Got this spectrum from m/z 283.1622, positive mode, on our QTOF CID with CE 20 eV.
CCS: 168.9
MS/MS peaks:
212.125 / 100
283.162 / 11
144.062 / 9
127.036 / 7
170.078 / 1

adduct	[M+H]+
formula	C15H20F2N2O
smiles	CNCC(=O)N(Cc1cc(F)ccc1F)C1CCCC1
